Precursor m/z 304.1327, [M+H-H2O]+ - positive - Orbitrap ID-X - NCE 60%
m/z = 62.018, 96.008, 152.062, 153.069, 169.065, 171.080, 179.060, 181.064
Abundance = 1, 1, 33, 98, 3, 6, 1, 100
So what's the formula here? C20H19NO3. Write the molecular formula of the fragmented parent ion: C20H18NO2+. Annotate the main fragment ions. 181.064 C13H9O+; 153.069 C12H9+; 152.062 C12H8+. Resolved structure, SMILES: CC(O)(CNC(=O)c1ccc(-c2ccccc2)cc1)c1ccco1.
